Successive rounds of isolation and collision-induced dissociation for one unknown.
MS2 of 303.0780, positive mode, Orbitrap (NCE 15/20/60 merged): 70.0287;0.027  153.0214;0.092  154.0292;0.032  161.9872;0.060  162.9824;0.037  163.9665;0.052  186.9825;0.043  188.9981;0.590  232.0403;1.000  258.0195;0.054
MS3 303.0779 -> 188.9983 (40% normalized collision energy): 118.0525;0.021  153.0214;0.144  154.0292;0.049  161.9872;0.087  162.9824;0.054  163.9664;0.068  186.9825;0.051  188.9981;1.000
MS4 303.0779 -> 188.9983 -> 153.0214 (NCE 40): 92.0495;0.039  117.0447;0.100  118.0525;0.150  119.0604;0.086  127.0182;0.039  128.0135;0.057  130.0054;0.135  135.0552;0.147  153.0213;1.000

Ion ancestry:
C12H17Cl2N4O+ -(C5H10N2O)-> C7H7Cl2N2+ -(ClH)-> C7H6ClN2+
{"adduct": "[M+H]+", "formula": "C12H16Cl2N4O", "smiles": "C1CN(c2ncc(Cl)cc2Cl)CCN1C(=O)NCC"}
